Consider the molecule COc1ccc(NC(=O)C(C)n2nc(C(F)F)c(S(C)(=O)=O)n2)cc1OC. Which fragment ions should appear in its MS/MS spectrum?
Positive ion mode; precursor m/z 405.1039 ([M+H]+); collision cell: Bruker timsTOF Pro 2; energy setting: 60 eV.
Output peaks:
Intense	162.055 / 149.083 / 138.055 / 134.060 / 110.060
Moderate	177.079 / 165.078 / 164.070
CCS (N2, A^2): 190.8
